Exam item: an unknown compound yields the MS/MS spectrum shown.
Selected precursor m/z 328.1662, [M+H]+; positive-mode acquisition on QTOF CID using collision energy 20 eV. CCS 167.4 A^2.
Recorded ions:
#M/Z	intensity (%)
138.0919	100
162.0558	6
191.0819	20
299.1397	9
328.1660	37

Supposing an [M+H]+ ion, M works out to 328.1662 - 1.0073 = 327.1589 Da.
Against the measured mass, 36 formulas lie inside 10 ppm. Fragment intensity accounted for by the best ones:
C11H21N9OS -0.2 ppm, 100%
C15H22FN3O4 -1.6 ppm, 100%
C18H21N3O3 +1.9 ppm, 100%
Candidate C18H21N3O3 preferred (+1.9 ppm, RDBE 10); candidates such as C11H21N9OS achieve the same coverage only with more heteroatom kinds.
Here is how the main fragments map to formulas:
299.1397 C17H19N2O3+, loss of CH3N
191.0819 C10H11N2O2+, loss of C8H11NO
162.0558 C9H8NO2+, loss of C9H14N2O
138.0919 C8H12NO+, loss of C10H10N2O2
The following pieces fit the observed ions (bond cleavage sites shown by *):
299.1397 *C(=O)c1ccccc1C(*)C(=O)NC12CCCCC1NC(=O)C2
191.0819 *NC(=O)C1CNC(=O)c2ccccc21
138.0919 *C12CCCCC1NC(=O)C2
Compound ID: rac-N-[(3aR,7aS)-2-oxo-octahydro-1H-indol-3a-yl]-1-oxo-1,2,3,4-tetrahydroisoquinoline-4-carboxamide; molecular formula C18H21N3O3; SMILES O=C1CC2(NC(=O)C3CNC(=O)c4ccccc43)CCCCC2N1
